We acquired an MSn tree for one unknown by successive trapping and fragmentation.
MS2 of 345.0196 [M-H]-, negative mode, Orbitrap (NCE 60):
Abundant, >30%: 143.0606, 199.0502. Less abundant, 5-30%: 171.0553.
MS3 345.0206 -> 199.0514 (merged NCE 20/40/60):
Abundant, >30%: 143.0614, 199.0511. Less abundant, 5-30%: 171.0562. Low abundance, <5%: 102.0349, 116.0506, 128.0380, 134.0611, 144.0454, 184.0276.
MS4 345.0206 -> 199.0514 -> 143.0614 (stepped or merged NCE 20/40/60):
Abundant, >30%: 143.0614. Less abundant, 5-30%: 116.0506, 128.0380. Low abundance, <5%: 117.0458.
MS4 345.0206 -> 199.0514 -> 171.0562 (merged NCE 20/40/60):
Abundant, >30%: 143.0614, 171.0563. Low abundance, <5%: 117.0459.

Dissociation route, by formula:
C17H11Cl2N2O2- -(C6H4Cl2)-> C11H7N2O2- -(C2O2)-> C9H7N2-
C17H11Cl2N2O2- -(C6H4Cl2)-> C11H7N2O2- -(CO)-> C10H7N2O-
Formula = C17H12Cl2N2O2
Smiles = Cc1nc2ccccc2nc1OCC(=O)c1ccc(Cl)c(Cl)c1
